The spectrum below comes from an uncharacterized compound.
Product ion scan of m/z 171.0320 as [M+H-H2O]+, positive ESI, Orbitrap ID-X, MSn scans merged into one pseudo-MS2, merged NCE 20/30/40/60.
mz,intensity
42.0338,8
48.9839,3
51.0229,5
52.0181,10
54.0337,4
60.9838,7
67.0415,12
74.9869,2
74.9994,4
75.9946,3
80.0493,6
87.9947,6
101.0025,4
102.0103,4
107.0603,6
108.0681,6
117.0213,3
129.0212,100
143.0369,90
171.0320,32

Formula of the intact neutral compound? C7H9ClN2O2. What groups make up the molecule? carboxylic acid, pyrazole, aryl chloride. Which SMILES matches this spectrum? C(=O)(O)CCc1nn(C)cc1Cl.
